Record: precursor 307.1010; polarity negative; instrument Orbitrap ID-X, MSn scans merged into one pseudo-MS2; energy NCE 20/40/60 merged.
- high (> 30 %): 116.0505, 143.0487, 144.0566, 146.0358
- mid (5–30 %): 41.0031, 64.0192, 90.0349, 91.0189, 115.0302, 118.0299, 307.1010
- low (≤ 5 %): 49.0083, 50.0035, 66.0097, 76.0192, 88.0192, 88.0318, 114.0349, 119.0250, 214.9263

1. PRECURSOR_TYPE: [M-H]-
2. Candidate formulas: C14H14F2N4O2 (-0.7 ppm), C9H20N6O2S2 (-2.1 ppm), C9H15ClF2N8 (+2.1 ppm), C9H14F6N4O (+3.6 ppm), C11H15F3N4O3 (-4.4 ppm); 23 CHNOPSFCl formulas within 5 ppm
3. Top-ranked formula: C14H14F2N4O2
4. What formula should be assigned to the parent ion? C14H13F2N4O2-
5. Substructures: amide; benzene ring; morpholine
6. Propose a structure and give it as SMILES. O=C(c1ccc(-c2ncn[nH]2)cc1)N1CCOC(C(F)F)C1
